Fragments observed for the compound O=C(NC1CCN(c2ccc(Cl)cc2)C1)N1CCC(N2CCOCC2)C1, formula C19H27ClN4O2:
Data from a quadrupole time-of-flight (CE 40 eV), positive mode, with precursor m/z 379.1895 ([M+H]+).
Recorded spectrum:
mz,Abund
98.0601,0.03
100.0758,0.03
112.0765,0.03
129.1029,0.23
138.0108,0.04
140.1078,0.08
155.0821,0.41
157.1342,0.32
178.0429,0.12
180.0580,0.59
183.1136,0.23
195.0329,0.16
223.0640,1.00
Collision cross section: 199.3
